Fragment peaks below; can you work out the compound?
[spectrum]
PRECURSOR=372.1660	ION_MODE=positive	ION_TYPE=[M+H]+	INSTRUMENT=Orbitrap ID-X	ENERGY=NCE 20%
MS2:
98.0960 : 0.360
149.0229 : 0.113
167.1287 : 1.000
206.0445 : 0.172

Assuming [M+H]+, subtracting the adduct gives 372.1660 - 1.0073 = 371.1587 Da for the neutral.
Note: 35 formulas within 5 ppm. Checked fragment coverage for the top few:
C13H22ClN9O2 +0.6 ppm, 100%
C12H22N9O3P +1.1 ppm, 100%
C18H21N5O4 -1.7 ppm, 100%
Equal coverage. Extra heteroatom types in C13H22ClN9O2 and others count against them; C18H21N5O4 stands (-1.7 ppm, RDBE 11).
Major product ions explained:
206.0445 C10H8NO4+, loss of C8H14N4
167.1287 C8H15N4+, loss of C10H7NO4
149.0229 C8H5O3+, loss of C10H17N5O
98.0960 C6H12N+, loss of C12H10N4O4
Pieces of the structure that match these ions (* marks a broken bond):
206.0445 *C(=O)CNC(=O)c1ccc2c(c1)OCO2
167.1287 *N1CCC(Cn2ccnn2)CC1
149.0229 *C(=O)c1ccc2c(c1)OCO2
98.0960 *CC1CCN(*)CC1
Assigned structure O=C(NCC(=O)N1CCC(Cn2ccnn2)CC1)c1ccc2c(c1)OCO2; molecular formula C18H21N5O4.
